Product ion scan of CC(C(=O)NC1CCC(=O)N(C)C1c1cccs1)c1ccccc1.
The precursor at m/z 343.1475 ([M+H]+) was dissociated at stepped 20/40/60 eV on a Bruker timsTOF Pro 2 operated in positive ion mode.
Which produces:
> 30 %: 105.0702 [C8H9+]; 180.0484 [C9H10NOS+]; 193.0803 [C10H13N2S+]; 194.0641 [C10H12NOS+]
5–30 %: 68.0496 [C4H6N+]; 77.0386 [C6H5+]; 79.0543 [C6H7+]; 96.0685 [C5H8N2+]; 97.0108 [C5H5S+]; 103.0545 [C8H7+]; 135.0268 [C8H7S+]; 138.0379 [C7H8NS+]; 152.0534 [C8H10NS+]; 196.0631; 211.0905 [C10H15N2OS+]
≤ 5 %: 81.0449; 163.0217 [C9H7OS+]; 166.0687 [C9H12NS+]; 182.0447; 343.1475 [C19H23N2O2S+]
CCS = 180.2
